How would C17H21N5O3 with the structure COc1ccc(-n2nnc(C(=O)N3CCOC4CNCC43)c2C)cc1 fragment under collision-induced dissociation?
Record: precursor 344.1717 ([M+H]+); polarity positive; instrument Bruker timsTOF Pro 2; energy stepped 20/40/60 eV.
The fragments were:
(344.1726,1.00) = C17H22N5O3+,(190.0872,0.25),(188.0736,0.76),(173.0499,0.24),(160.0768,0.31),(148.0761,0.17),(147.0691,0.31) = C7H7N4+,(145.0540,0.24)
CCS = 191.0
